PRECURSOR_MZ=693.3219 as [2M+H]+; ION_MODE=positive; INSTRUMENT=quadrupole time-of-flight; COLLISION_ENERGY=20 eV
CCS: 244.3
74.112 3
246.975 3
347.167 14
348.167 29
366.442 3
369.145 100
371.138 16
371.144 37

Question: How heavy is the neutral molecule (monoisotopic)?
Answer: 346.1560
Question: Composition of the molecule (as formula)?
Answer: C18H23ClN4O
